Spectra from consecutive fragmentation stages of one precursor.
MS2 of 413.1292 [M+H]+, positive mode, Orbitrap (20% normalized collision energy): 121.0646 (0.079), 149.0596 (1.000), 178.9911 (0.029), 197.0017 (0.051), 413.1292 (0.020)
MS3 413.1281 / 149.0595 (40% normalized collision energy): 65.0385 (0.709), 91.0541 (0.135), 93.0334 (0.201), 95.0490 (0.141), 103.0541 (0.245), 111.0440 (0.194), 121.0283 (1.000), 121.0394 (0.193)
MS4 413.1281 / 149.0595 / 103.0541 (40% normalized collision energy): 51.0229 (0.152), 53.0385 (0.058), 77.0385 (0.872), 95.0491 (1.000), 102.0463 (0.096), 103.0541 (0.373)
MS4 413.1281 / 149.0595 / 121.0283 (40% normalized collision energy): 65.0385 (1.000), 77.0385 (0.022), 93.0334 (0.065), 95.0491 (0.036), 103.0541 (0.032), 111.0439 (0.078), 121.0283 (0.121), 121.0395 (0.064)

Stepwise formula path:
C20H21N4O4S+, minus C11H12N4O2S gives C9H9O2+, minus CH2O2 gives C8H7+
C20H21N4O4S+, minus C11H12N4O2S gives C9H9O2+, minus C2H4 gives C7H5O2+
formula: C20H20N4O4S
smiles: CCOc1ccccc1C(=O)N1CCN(C(=O)c2cnc3sccn3c2=O)CC1
